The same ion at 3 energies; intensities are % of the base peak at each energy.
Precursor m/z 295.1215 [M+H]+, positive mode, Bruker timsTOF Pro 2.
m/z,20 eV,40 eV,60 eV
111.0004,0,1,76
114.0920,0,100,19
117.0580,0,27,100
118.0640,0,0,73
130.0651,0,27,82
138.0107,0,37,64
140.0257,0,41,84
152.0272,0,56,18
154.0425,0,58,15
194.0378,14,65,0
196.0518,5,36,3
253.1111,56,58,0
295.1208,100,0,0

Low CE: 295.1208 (C15H20ClN2O2+) most intense. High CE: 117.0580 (C8H7N+) most intense.
1. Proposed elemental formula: C15H19ClN2O2
2. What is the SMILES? CC1(CNC2CC(=O)N(c3ccccc3Cl)C2)COC1
